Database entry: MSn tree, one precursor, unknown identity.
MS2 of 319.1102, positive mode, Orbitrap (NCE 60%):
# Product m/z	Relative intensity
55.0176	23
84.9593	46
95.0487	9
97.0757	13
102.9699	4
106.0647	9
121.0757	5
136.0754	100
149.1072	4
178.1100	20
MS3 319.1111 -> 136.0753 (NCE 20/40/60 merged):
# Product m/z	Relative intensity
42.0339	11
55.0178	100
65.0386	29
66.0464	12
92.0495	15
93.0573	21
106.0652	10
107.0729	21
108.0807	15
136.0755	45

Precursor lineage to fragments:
C16H19N2O3S+ -(C8H9NO2S)-> C8H10NO+
Adduct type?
[M+H-H2O]+
So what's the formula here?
C16H20N2O4S
SMILES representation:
o1cccc1C(O)CN1CCN(S(=O)(=O)c2ccccc2)CC1
